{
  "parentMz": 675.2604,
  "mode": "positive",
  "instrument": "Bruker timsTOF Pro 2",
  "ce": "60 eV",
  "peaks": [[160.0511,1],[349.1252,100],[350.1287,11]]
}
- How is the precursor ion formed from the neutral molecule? [2M+Na]+
- Mass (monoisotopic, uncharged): 326.1354
- Chemical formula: C15H17F3N4O
- Major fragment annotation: 349.1252 C15H17F3N4NaO+
